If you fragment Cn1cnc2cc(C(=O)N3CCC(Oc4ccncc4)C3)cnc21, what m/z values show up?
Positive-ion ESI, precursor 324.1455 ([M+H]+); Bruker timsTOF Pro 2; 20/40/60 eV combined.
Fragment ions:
78.0339;26 C5H4N+
91.0291;46
96.0445;456 C5H6NO+
105.0450;44 C6H5N2+
132.0561;461 C7H6N3+
160.0512;999 C8H6N3O+
162.0632;22
229.1088;356 C12H13N4O+
324.1464;127 C17H18N5O2+
